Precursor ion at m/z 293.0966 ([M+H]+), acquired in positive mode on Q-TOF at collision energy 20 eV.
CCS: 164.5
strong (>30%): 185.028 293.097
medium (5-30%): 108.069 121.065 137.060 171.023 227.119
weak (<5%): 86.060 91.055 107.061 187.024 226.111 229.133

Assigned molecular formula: C14H16N2O3S
Q: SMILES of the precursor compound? COc1ccc(S(=O)(=O)Nc2ncccc2C)c(C)c1
Name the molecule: 4-methoxy-2-methyl-N-(3-methylpyridin-2-yl)benzene-1-sulfonamide
